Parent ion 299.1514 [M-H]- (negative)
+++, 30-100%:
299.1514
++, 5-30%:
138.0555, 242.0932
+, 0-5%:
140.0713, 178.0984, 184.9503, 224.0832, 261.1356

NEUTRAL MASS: 300.1586
CANDIDATE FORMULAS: C16H20N4O2 (+0.2 ppm), C12H25FO7 (+0.8 ppm), C8H24N6O4S (+2.3 ppm), C11H21ClN8 (+3.0 ppm), C11H20F4N4O (+4.5 ppm); 13 CHNOPSFCl formulas within 5 ppm
FORMULA: C16H20N4O2
FRAGMENTS: 242.0932 C13H12N3O2-; 140.0713 C7H10NO2-; 138.0555 C7H8NO2-
SMILES: CCN1CC(C(=O)NCc2nc3ccccc3n2C)CC1=O
INSTRUMENT: Orbitrap ID-X
COLLISION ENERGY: NCE 20
